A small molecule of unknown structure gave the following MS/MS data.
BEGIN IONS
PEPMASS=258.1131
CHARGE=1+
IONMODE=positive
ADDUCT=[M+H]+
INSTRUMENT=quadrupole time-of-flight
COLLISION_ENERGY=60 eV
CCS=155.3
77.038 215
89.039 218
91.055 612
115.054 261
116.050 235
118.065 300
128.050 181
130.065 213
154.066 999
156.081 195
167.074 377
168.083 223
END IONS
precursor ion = C15H16NO3+
fragments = 168.083 C12H10N+; 167.074 C12H9N+; 154.066 C11H8N+; 118.065 C8H8N+; 116.050 C8H6N+; 115.054 C9H7+; 91.055 C7H7+; 89.039 C7H5+
diagnostic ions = 91.055 = benzyl/tropylium, 77.038 = phenyl
formula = C15H15NO3
name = 1-{spiro[2.2]pentane-1-carbonyl}-2,3-dihydro-1H-indole-3-carboxylic acid
smiles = O=C(O)C1CN(C(=O)C2CC23CC3)c2ccccc21
